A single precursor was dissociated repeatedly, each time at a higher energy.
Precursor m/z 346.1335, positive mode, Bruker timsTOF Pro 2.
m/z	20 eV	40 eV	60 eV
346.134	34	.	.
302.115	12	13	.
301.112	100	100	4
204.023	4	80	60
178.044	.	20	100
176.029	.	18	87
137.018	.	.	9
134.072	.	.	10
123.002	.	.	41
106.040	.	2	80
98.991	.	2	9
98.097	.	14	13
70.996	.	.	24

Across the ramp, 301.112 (C15H17N4OS+) is the base peak at the low end and 178.044 (C8H8N3S+) at the high end.
adduct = [M+H]+
fragments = 301.112 C15H17N4OS+, 204.023 C9H6N3OS+, 178.044 C8H8N3S+, 176.029 C8H6N3S+, 123.002 C5H3N2S+, 98.097 C6H12N+
formula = C16H19N5O2S
smiles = Cc1nc(-c2ncccn2)sc1C(=O)NC1(C(N)=O)CCCCC1
